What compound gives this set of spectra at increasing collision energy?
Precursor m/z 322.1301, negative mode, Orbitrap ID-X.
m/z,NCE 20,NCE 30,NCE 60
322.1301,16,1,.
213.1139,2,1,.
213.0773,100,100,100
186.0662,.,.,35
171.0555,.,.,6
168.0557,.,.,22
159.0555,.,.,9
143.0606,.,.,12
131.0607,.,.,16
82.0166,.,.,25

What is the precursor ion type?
[M-H]-
Major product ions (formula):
213.0773 C11H9N4O-; 186.0662 C10H8N3O-; 168.0557 C10H6N3-; 143.0606 C9H7N2-; 131.0607 C8H7N2-
So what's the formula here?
C17H17N5O2
In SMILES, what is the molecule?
Cc1noc(C)c1CN1CC(O)=C(c2nc3ccccc3[nH]2)C1=N
